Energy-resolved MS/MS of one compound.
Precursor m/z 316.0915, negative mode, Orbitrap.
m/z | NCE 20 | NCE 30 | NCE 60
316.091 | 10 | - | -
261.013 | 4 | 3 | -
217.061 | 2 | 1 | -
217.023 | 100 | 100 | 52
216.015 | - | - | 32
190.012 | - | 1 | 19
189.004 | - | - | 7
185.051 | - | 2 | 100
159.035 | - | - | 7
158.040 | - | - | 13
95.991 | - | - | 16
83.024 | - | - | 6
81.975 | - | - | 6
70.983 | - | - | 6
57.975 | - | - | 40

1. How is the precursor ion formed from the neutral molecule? [M-H]-
2. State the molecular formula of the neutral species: C16H16FN3OS
3. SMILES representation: n1c(-c2ccc(F)cc2)cn2c(C(=O)NC(C)(C)C)csc12
